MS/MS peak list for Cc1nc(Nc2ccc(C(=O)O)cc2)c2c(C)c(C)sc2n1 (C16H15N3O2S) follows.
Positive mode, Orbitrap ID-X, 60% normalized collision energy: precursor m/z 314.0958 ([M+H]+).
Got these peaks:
- abundant, >30%: 177.0479 [C9H9N2S+]
- less abundant, 5-30%: 92.0493 [C6H6N+]; 120.0441 [C7H6NO+]; 126.0369; 150.0370; 152.0399; 152.0528; 162.0548; 270.1060 [C15H16N3S+]; 273.0693; 314.0959 [C16H16N3O2S+]
- low abundance, <5%: 268.0904 [C15H14N3S+]
